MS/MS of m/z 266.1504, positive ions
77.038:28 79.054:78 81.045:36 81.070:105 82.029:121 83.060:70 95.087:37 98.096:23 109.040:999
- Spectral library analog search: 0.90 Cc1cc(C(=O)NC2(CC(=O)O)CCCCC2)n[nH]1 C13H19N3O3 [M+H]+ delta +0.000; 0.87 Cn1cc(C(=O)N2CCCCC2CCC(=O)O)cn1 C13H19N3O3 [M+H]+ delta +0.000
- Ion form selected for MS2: [M+H]+
- What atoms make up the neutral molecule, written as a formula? C13H19N3O3
- Best-matching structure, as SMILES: Cn1cc(C(=O)NC2(CC(=O)O)CCCCC2)cn1
- Which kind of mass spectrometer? Bruker timsTOF Pro 2
- Collision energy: 60 eV
- CCS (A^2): 158.8
